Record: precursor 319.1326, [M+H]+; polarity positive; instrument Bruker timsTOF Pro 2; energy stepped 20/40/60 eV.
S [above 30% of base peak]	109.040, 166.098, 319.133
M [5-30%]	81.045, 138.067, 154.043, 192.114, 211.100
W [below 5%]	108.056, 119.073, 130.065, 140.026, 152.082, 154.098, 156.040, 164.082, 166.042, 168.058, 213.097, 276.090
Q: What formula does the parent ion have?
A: C16H20ClN4O+
Q: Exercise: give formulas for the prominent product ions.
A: 211.100 C11H16ClN2+; 192.114 C10H14N3O+; 166.098 C8H12N3O+; 154.043 C8H9ClN+; 140.026 C7H7ClN+; 138.067 C6H8N3O+; 109.040 C5H5N2O+; 81.045 C4H5N2+
Q: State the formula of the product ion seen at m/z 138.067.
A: C6H8N3O+
Q: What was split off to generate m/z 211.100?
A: C5H4N2O
Q: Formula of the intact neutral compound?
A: C16H19ClN4O
Q: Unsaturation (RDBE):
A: 9
Q: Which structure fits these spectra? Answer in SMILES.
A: Cc1nc(C(=O)N2CCCN(c3ccccc3Cl)CC2)c[nH]1
Q: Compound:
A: 1-(2-chlorophenyl)-4-(2-methyl-1H-imidazole-4-carbonyl)-1,4-diazepane
